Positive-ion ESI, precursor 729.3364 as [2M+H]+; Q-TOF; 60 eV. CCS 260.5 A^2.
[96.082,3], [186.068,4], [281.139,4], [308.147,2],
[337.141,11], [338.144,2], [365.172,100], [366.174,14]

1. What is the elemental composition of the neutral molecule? C19H20N6O2
2. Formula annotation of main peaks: 365.172 C19H21N6O2+, 337.141 C17H17N6O2+, 281.139 C16H17N4O+
3. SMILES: Cc1nnc(C23CCC2CCN3C(=O)Cc2ccc(-n3cnnc3)cc2)o1
